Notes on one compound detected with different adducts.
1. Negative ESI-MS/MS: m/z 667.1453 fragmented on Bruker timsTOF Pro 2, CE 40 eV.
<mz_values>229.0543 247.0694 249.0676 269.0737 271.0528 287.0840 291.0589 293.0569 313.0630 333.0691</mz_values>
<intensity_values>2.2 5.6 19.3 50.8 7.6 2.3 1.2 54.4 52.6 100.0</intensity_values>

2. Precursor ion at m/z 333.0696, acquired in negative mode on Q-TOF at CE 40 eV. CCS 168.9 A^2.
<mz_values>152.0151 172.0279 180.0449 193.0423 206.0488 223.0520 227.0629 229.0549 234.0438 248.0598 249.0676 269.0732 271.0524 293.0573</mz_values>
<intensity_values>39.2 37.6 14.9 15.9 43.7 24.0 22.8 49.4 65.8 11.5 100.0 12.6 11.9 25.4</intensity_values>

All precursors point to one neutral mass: 334.0763 from 667.1453 as [2M-H]-, 334.0769 from 333.0696 as [M-H]-.
- Based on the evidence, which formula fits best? C16H12F2N2O4
- What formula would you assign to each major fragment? from the [M-H]- precursor, 293.0573 C16H9N2O4-; 229.0549 C13H8FNO2-; 227.0629 C13H8FN2O-; 193.0423 C9H6FN2O2-; 172.0279 C9H4N2O2-
- Deduced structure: c1(NC(C)=O)cc(NC(=O)c2cccc(C(=O)O)c2)c(F)cc1F
- Which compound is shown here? 3-[(5-acetamido-2,4-difluorophenyl)carbamoyl]benzoic acid
